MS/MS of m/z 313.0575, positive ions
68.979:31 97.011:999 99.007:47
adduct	[M+H]+
formula	C14H14ClFN2OS
fragments	97.011 C5H5S+
smiles	CN(CC(=O)Nc1ccc(F)cc1Cl)Cc1cccs1
name	N-(2-chloro-4-fluorophenyl)-2-{methyl[(thiophen-2-yl)methyl]amino}acetamide
instrument	Bruker timsTOF Pro 2
collision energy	60 eV
ccs	170.0
